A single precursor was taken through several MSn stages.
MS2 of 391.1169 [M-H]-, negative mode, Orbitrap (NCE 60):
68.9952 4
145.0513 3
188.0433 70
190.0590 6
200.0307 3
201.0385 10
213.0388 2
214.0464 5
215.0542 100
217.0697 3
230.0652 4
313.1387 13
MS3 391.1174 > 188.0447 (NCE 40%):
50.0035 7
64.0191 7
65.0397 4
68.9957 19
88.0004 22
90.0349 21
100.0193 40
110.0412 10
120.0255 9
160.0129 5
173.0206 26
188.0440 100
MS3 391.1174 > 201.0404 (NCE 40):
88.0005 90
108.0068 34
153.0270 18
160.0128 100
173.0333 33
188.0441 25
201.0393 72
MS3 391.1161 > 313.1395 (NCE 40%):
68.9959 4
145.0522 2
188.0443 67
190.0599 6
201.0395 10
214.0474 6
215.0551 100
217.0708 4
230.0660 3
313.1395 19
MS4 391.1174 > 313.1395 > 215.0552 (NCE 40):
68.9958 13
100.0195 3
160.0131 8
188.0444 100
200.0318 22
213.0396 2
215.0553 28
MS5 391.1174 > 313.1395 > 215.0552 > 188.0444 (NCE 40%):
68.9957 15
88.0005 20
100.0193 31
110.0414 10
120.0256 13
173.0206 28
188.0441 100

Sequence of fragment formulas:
C14H18F3N6O2S- -(C7H14N2O2S)-> C7H4F3N4-
C14H18F3N6O2S- -(CH2O2S)-> C13H16F3N6- -(C5H10N2)-> C8H6F3N4- -(CHN)-> C7H5F3N3-
Which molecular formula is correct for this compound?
C14H19F3N6O2S
Structure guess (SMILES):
FC(F)(F)c1nnc2c(C)c(C)c(NCC3CCCN3S(C)(=O)=O)nn12
